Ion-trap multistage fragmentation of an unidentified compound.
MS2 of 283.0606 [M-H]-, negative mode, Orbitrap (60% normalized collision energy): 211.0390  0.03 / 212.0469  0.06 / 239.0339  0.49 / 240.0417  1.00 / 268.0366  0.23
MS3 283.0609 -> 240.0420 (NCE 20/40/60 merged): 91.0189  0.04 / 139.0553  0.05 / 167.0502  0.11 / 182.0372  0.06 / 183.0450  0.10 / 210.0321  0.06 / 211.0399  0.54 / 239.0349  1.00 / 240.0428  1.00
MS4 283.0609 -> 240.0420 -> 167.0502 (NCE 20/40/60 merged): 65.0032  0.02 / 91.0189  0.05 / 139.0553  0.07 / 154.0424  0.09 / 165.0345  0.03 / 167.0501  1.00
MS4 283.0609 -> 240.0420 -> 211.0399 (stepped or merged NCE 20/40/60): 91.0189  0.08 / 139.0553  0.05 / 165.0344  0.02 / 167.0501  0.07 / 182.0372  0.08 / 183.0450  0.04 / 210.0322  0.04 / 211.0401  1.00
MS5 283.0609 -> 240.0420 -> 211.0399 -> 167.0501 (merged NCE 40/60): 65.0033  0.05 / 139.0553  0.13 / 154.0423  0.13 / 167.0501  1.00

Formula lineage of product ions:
C16H11O5- -(C2H3O)-> C14H8O4- -(CHO)-> C13H7O3- -(CO2)-> C12H7O-
FORMULA	C16H12O5
CLASS	Benzenoids > Anthracenes
NAME	Obtusifolin
SMILES	COc1c(O)c(C)cc2c1C(=O)c1c(O)cccc1C2=O
